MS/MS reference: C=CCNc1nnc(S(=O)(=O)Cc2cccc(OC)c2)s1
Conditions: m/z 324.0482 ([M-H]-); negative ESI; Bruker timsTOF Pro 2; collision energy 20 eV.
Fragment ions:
63.963 15 O2S-
81.046 6
121.066 4 C8H9O-
185.028 100 C8H9O3S-
324.050 8 C13H14N3O3S2-
CCS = 166.3
